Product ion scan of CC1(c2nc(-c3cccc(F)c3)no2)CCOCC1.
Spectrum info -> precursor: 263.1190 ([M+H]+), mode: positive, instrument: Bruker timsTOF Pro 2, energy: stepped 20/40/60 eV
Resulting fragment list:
263.119 55
137.051 7
99.081 100
95.030 4
81.070 42
79.055 11
77.038 2
69.070 7
CCS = 156.4
